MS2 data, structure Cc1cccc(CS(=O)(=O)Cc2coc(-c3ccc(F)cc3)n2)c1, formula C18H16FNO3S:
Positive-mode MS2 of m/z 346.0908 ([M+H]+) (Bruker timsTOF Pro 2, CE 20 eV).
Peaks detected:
105.070 -- 1000
176.051 -- 446
346.092 -- 365
281.122 -- 361
282.129 -- 306
148.057 -- 80
143.086 -- 80
123.025 -- 58
Collision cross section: 173.2
